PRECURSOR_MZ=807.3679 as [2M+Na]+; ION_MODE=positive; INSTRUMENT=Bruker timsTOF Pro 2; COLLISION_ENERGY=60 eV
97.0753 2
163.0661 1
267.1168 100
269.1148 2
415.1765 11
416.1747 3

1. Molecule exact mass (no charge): 392.1882
2. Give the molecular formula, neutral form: C19H28N4O3S
3. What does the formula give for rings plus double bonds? 8
4. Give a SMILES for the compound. Cc1ccc(C)c(S(=O)(=O)N2CCN(Cc3noc(C(C)(C)C)n3)CC2)c1
